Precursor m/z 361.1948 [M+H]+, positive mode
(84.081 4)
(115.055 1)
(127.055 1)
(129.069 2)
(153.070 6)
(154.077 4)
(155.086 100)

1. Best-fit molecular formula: C20H28N2O2S
2. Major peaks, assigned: 155.086 C12H11+, 153.070 C12H9+, 84.081 C5H10N+
3. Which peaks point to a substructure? 84.081 = tetrahydropyridinium (piperidine type)
4. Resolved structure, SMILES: CCCS(=O)(=O)NC1CCN(C(C)c2ccc3ccccc3c2)CC1
5. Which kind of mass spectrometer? Bruker timsTOF Pro 2
6. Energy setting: 40 eV
7. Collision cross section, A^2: 187.8
